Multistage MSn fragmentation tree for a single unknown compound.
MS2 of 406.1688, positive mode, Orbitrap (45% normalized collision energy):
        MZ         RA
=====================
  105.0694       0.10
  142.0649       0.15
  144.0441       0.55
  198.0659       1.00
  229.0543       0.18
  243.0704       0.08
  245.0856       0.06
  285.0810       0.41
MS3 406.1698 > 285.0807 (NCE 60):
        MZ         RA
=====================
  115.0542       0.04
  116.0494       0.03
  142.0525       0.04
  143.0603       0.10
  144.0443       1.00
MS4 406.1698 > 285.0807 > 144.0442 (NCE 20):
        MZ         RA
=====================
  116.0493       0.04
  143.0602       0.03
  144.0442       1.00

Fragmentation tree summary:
C22H24N5OS+ -(C8H11N)-> C14H13N4OS+
1. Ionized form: [M+H]+
2. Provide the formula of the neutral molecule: C22H23N5OS
3. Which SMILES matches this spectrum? CCn1c(SCC(=O)NCCc2ccccc2)nnc1-c1c[nH]c2ccccc12
